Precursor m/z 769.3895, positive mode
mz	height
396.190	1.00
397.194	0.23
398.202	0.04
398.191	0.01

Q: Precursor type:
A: [2M+Na]+
Q: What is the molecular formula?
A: C20H27N3O4
Q: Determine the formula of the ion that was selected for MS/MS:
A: C40H54N6NaO8+
Q: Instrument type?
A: Bruker timsTOF Pro 2
Q: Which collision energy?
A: 40 eV
Q: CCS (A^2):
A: 273.6
